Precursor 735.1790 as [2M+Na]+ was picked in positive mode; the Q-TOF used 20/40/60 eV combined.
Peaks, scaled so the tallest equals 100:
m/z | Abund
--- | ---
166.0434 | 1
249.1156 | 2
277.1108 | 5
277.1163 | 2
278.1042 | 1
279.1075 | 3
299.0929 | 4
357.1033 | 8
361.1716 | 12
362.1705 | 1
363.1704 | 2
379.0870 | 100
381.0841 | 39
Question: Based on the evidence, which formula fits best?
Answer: C16H21ClN2O3S
